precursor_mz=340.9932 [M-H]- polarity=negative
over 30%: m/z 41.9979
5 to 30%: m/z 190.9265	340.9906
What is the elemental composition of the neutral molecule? C16H11BrN2O2. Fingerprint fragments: 41.9979 = cyanate. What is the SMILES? NC(=O)c1cc(Oc2ccc(Br)cc2)nc2ccccc12. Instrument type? Orbitrap ID-X. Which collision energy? NCE 15.
